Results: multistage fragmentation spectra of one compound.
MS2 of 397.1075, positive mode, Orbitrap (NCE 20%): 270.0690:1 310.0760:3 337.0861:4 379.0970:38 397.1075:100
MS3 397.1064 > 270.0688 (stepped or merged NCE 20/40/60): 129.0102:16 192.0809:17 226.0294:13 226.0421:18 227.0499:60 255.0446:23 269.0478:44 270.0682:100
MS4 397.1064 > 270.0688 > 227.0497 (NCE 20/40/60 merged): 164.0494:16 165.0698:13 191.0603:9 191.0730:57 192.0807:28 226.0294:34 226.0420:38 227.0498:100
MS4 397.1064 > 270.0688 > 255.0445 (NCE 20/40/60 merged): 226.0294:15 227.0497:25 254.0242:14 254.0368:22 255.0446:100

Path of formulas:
C20H18ClN4O3+ -(C4H5N3O2)-> C16H13ClNO+ -(C2H3O)-> C14H10ClN+
C20H18ClN4O3+ -(C4H5N3O2)-> C16H13ClNO+ -(CH3)-> C15H10ClNO+
Adduct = [M+H]+
Formula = C20H17ClN4O3
Smiles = COc1ccc2c(c1)C(c1ccc(Cl)cc1)=NC(CC(=O)O)c1nnc(C)n1-2
Name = I-BET762 carboxylic acid
